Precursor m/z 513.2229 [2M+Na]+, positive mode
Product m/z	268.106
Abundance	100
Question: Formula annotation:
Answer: C13H15N3O2
Question: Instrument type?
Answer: Bruker timsTOF Pro 2
Question: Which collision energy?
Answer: 20 eV
Question: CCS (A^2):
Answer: 244.0
